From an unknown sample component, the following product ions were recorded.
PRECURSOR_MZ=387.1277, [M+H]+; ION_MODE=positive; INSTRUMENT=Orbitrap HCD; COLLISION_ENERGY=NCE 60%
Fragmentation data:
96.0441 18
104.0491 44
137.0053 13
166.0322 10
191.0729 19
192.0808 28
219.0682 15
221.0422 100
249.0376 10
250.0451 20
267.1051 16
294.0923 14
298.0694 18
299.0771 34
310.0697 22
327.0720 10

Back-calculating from [M+H]+, 387.1277 - 1.0073 yields a neutral mass of 386.1204 Da.
Neutral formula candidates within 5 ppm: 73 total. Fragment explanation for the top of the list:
C22H18N4OS +0.8 ppm, 100%
C11H15FN10O5 -1.7 ppm, 97%
C12H16F2N10OS +1.8 ppm, 98%
C19H19FN4O2S -2.2 ppm, 100%
C10H21F2N8O2PS -2.5 ppm, 95%
Rather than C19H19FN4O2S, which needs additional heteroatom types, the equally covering C22H18N4OS is selected (+0.8 ppm, RDBE 16).
My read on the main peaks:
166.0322 C8H8NOS+, loss of C14H11N3
137.0053 C7H5OS+, loss of C15H14N4
104.0491 C7H6N+, loss of C15H13N3OS
Annotated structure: Axitinib (C22H18N4OS), CNC(=O)c1ccccc1Sc1ccc2c(C=Cc3ccccn3)n[nH]c2c1
Name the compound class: Thioethers / Aryl thioethers
